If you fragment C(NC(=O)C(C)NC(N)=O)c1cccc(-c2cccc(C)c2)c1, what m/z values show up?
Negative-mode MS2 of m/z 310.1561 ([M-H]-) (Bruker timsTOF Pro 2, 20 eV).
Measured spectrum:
high: m/z 267.1515
mid: m/z 167.0882; 268.1470
CCS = 181.6
